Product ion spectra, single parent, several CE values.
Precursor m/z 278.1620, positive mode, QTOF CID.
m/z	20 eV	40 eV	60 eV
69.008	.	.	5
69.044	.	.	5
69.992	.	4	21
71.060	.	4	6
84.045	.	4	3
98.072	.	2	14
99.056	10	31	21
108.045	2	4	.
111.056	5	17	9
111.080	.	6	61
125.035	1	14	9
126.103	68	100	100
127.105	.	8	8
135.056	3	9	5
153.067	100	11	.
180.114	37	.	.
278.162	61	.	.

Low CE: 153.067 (C7H9N2O2+) most intense. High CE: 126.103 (C6H12N3+) most intense.
- Precursor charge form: [M+H]+
- Elemental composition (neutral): C13H19N5O2
- Structure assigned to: 3-(3,5-diethyl-1H-1,2,4-triazol-1-yl)-N-(5-methyl-1,2-oxazol-3-yl)propanamide
- Structure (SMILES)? CCc1nc(CC)n(CCC(=O)Nc2cc(C)on2)n1
